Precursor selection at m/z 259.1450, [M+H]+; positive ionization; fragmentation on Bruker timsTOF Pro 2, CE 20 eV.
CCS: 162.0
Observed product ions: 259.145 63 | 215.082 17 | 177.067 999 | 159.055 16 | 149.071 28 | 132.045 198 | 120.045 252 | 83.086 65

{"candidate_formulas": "C12H19FN2O3 (-1.0 ppm), C6H20FN6O2P (+3.0 ppm), C15H18N2O2 (+3.5 ppm), C10H19ClN6 (+6.8 ppm); 14 CHNOPSFCl formulas within 10 ppm", "formula": "C15H18N2O2", "fragments": "177.067 C9H9N2O2+; 132.045 C8H6NO+; 120.045 C7H6NO+", "groups": "amide; nitrile; benzene ring", "name": "2-(2-cyanophenoxy)-N-cyclohexylacetamide", "smiles": "N#Cc1ccccc1OCC(=O)NC1CCCCC1"}
